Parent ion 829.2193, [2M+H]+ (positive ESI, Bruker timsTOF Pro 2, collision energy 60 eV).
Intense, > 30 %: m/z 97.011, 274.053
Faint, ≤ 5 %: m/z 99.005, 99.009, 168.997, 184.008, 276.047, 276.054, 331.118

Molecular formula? C21H22N2O3S2
Formula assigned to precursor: C42H45N4O6S4+
Label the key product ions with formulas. 184.008 C7H6NO3S+, 97.011 C5H5S+
Which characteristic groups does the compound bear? amide; sulfonamide; benzene ring; thiophene
Tentative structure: CCN(Cc1cccs1)C(=O)c1cccc(S(=O)(=O)NCc2ccccc2)c1
